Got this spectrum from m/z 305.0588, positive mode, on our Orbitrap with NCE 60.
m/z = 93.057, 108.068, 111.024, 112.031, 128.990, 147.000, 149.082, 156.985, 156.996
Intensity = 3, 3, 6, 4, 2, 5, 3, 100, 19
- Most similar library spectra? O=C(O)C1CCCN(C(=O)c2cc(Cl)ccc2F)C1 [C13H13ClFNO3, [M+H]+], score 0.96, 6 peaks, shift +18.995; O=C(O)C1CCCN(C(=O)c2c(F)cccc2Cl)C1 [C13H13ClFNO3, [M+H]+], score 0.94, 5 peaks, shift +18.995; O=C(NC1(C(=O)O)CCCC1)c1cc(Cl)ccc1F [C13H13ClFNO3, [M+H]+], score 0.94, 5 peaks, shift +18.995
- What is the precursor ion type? [M+H]+
- Which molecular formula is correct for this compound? C14H10ClFN4O
- Which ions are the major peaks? 156.985 C7H3ClFO+
- Assigned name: 2-chloro-5-fluoro-N-{7-methyl-[1,2,4]triazolo[4,3-a]pyridin-3-yl}benzamide
- Proposed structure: Cc1ccn2c(NC(=O)c3cc(F)ccc3Cl)nnc2c1
